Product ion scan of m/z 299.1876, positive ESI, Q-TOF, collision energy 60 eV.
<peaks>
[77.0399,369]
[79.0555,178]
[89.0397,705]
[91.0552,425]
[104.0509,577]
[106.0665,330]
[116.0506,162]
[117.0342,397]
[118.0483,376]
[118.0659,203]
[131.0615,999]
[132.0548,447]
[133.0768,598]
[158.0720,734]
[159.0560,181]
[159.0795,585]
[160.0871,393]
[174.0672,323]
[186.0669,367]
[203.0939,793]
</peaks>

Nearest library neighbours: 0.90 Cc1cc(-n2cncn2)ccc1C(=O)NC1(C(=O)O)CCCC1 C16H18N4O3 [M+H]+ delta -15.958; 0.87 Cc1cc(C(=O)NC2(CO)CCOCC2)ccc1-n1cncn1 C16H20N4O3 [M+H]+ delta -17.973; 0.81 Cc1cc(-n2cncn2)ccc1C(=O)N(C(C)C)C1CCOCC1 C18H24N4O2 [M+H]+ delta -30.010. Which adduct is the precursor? [M+H]+. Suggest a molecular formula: C17H22N4O. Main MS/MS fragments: 203.0939 C10H11N4O+; 158.0720 C9H8N3+; 104.0509 C7H6N+; 91.0552 C7H7+; 89.0397 C7H5+. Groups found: amide, benzene ring. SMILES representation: Cc1cc(-n2cncn2)ccc1C(=O)NC1CCCC1(C)C.
